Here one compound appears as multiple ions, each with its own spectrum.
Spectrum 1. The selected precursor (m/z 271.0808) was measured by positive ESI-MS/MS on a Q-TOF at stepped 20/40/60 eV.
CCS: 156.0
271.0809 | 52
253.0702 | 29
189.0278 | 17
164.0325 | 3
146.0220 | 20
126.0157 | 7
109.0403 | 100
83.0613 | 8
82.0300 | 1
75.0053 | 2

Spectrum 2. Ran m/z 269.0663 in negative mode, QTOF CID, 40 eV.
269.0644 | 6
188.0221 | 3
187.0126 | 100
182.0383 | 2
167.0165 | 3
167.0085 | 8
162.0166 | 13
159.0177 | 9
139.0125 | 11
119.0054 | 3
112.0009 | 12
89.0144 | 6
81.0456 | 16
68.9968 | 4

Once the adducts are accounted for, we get 270.0735 from 271.0808 as [M+H]+, 270.0736 from 269.0663 as [M-H]-.
formula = C11H9F3N4O
fragments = from the [M+H]+ precursor, 253.0702 C11H8F3N4+, 189.0278 C7H4F3N2O+, 146.0220 C6H3F3N+, 109.0403 C5H5N2O+, 83.0613 C4H7N2+
smiles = Cn1nccc1C(=O)Nc1cc(C(F)(F)F)ccn1
